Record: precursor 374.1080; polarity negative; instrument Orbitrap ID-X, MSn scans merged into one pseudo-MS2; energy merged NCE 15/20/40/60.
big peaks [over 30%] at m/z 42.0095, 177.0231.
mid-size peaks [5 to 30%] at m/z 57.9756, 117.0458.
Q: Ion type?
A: [M-H]-
Q: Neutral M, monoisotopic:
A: 375.1154
Q: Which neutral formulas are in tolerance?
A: C12H18F5N5OS (+0.1 ppm), C20H17N5OS (-0.3 ppm), C17H15F2N5O3 (+2.6 ppm), C18H24Cl2FNO2 (-4.1 ppm), C12H21F3N3O5P (-4.8 ppm); 52 CHNOPSFCl formulas within 5 ppm
Q: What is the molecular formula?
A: C20H17N5OS
Q: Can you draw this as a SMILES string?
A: O=C(CCSc1nnnn1-c1ccccc1)Nc1cccc2ccccc12
Q: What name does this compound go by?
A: N-(naphthalen-1-yl)-3-[(1-phenyl-1H-tetrazol-5-yl)sulfanyl]propanamide
